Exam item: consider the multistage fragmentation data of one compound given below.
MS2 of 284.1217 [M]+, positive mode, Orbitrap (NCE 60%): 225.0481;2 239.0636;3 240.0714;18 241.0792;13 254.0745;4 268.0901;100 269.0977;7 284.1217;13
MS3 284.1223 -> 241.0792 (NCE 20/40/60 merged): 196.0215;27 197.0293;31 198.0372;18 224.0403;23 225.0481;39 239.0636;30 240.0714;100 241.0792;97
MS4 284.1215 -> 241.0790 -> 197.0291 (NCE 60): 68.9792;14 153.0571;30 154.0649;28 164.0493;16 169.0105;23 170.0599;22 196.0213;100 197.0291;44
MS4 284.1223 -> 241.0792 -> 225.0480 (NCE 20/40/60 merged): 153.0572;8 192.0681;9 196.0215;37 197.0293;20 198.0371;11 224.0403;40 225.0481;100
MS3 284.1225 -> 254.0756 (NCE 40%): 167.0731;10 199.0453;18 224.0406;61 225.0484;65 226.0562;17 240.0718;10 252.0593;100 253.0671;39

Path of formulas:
C16H18N3S+ -(C2H5N)-> C14H13N2S+ -(C2H6N)-> C12H7NS+
C16H18N3S+ -(C2H5N)-> C14H13N2S+ -(CH4)-> C13H9N2S+
C16H18N3S+ -(C2H6)-> C14H12N3S+
FORMULA	C16H18N3S+
CLASS	Organoheterocyclic compounds > Benzothiazines
SMILES	CN(C)c1ccc2nc3ccc(=[N+](C)C)cc-3sc2c1
